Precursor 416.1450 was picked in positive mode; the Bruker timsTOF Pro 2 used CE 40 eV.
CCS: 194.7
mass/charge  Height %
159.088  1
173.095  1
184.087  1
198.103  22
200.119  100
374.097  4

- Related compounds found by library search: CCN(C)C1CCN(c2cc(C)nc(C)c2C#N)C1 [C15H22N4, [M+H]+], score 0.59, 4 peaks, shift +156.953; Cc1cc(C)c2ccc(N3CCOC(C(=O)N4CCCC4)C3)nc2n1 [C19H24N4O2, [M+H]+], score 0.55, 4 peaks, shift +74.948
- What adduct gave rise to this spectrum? [M+H]+
- Theoretical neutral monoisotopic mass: 415.1366
- Molecular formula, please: C21H22FN3O3S
- Ion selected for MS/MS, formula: C21H23FN3O3S+
- Key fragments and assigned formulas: 374.097 C18H17FN3O3S+
- Neutral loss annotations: C3H6 (propene) to 374.097
- Structure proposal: CC(C)Oc1ccc(F)cc1S(=O)(=O)Nc1cc(C2CC2)nn1-c1ccccc1
- Name: N-(3-cyclopropyl-1-phenyl-1H-pyrazol-5-yl)-5-fluoro-2-(propan-2-yloxy)benzene-1-sulfonamide
